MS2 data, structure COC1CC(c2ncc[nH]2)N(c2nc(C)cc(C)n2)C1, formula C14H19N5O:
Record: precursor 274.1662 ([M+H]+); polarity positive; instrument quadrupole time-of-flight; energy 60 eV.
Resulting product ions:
78.0352	3
82.0659	6
93.0455	53
107.0613	17
119.0613	10
132.0691	6
136.0879	4
146.0850	4
147.0927	14
148.0884	47
174.1035	100
Collision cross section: 160.8
